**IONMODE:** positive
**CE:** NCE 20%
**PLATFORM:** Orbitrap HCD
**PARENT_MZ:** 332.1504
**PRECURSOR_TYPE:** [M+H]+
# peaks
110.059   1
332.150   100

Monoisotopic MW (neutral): 331.1433
Neutral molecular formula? C19H17N5O
Output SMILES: c1cc(-n2ncc3c(=O)n(Cc4ccccn4)cnc32)c(C)cc1C
